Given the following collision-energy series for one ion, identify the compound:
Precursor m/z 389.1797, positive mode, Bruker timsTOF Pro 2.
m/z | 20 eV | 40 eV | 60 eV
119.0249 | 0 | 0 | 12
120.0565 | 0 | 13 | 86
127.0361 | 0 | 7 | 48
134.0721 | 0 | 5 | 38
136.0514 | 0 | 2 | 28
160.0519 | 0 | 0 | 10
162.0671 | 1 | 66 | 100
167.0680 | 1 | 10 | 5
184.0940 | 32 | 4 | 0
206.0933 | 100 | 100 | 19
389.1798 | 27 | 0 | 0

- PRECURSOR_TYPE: [M+H]+
- What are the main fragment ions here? 206.0933 C10H12N3O2+, 184.0940 C10H12F2N+, 127.0361 C7H5F2+
- Elemental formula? C20H22F2N4O2
- Which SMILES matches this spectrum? O=C(Nc1cccnc1N1CCOCC1)N1CC(Cc2ccc(F)cc2F)C1
